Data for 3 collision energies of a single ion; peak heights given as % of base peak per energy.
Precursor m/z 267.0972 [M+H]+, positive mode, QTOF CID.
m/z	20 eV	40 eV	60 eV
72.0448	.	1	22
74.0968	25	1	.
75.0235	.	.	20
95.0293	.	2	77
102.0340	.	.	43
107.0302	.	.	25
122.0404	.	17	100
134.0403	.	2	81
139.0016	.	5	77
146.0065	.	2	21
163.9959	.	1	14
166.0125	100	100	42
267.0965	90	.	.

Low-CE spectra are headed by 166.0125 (C8H5FNS+); high-CE spectra are headed by 122.0404 (C7H5FN+).
Question: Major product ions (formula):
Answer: 166.0125 C8H5FNS+; 163.9959 C8H3FNS+; 146.0065 C8H4NS+; 139.0016 C7H4FS+; 122.0404 C7H5FN+; 102.0340 C7H4N+; 95.0293 C6H4F+; 75.0235 C6H3+
Question: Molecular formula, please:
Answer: C13H15FN2OS
Question: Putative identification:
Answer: 2-[(4-cyano-2-fluorophenyl)sulfanyl]-N-(2-methylpropyl)acetamide
Question: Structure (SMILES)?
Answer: CC(C)CNC(=O)CSc1ccc(C#N)cc1F
